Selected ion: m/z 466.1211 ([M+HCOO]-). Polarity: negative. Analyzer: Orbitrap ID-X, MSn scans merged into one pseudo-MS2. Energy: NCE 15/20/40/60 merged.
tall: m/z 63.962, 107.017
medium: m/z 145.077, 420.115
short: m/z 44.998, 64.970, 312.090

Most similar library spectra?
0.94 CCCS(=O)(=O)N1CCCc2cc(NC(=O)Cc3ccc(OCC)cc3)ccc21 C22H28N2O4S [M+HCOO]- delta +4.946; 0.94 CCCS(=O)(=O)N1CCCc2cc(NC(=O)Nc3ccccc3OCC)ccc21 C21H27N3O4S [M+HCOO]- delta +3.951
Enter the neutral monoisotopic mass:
421.1227
What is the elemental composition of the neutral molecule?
C20H24ClN3O3S
Which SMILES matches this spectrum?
CCCS(=O)(=O)N1CCCc2cc(NC(=O)NCc3ccc(Cl)cc3)ccc21
